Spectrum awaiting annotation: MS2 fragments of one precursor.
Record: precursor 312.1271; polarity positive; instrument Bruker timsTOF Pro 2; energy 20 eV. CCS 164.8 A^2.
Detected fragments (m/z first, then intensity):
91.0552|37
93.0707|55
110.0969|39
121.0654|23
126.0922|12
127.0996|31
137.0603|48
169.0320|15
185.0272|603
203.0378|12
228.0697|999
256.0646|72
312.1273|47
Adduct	[M+H]+
Formula	C15H21NO4S
Smiles	COc1ccc(C)cc1S(=O)(=O)N1CCOCC1C1CC1
